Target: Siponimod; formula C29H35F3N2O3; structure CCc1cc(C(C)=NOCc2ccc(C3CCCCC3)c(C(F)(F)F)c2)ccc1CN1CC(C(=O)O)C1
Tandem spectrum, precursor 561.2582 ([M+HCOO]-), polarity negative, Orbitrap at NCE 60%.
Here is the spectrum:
strong (>30%): [171.092 [C11H11N2-] / 227.104 / 243.113 [C14H15N2O2-]]
medium (5-30%): [71.013 [C3H3O2-] / 189.103 [C11H13N2O-] / 237.109 [C14H15F2O-]]
